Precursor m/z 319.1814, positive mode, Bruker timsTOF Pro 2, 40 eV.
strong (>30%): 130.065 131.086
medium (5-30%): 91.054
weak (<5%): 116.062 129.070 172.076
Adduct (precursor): [M+H]+. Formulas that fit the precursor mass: C19H27O2P (-2.3 ppm), C21H22N2O (+2.9 ppm), C13H23F5N2O (+3.4 ppm); 25 CHNOPSFCl formulas within 10 ppm. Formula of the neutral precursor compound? C21H22N2O. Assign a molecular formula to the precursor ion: C21H23N2O+. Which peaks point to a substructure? 130.065 = indolylmethyl (quinolinium), 91.054 = benzyl/tropylium. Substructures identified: amide, benzene ring, indole. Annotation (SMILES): O=C(CCc1c[nH]c2ccccc12)NC1CCCc2ccccc21. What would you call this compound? 3-(1H-indol-3-yl)-N-[(1R)-1,2,3,4-tetrahydronaphthalen-1-yl]propanamide.
